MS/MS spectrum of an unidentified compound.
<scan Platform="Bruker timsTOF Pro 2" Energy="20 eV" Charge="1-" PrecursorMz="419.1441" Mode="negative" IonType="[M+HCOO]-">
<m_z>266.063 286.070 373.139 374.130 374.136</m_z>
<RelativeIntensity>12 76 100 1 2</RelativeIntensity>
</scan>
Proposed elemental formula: C17H21F3N2O4. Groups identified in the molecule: amide, benzene ring, morpholine, trifluoromethyl. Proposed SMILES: O=C(CCC(=O)N1CCOCC1)NCc1cccc(OCC(F)(F)F)c1.
